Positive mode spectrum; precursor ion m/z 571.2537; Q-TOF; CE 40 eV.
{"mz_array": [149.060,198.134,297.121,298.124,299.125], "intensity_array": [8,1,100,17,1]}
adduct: [2M+Na]+
formula: C15H18N2O3
smiles: CCOc1ccc(C(=O)N(C)Cc2cc(C)on2)cc1
